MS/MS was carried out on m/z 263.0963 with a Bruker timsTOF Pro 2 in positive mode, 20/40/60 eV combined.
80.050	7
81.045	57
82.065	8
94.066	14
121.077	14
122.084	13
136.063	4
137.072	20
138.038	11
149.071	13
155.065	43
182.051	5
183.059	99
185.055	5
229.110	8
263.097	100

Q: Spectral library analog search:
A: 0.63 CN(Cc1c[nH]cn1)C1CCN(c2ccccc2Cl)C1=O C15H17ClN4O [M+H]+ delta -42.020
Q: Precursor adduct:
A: [M+H-H2O]+
Q: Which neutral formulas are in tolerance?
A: C13H22Cl2O2 (-0.3 ppm), C12H16N4O2S (+0.7 ppm), C14H17ClN2O2 (+6.2 ppm), C9H15ClF2N6 (-6.7 ppm); 29 CHNOPSFCl formulas within 10 ppm
Q: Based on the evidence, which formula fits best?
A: C12H16N4O2S
Q: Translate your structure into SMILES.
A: CC12CCC(=O)N1C(C(=O)NCc1cc[nH]n1)CS2
